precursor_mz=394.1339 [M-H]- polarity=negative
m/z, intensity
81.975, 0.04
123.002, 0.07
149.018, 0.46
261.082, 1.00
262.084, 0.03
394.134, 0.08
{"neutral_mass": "395.1416", "formula": "C20H21N5O2S", "fragments": "261.082 C12H13N4OS-, 149.018 C7H5N2S-", "smiles": "Cc1cccc(NC(=O)N2CCN(C(=O)c3cnc4snc(C)c4c3)CC2)c1", "instrument": "Bruker timsTOF Pro 2", "collision_energy": "20/40/60 eV combined", "ccs": "208.9"}
